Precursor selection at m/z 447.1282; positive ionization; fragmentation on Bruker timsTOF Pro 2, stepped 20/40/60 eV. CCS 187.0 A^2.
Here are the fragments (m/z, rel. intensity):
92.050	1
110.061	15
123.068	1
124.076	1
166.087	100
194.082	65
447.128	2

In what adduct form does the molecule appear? [M+H]+
Chemical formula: C22H27BrN2O3
Q: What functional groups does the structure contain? amide, alcohol, benzene ring, pyridine, piperidine, aryl bromide
Suggested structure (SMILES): Cc1ccn(CC(C)(O)C(=O)N2CCC(C)(c3ccc(Br)cc3)CC2)c(=O)c1
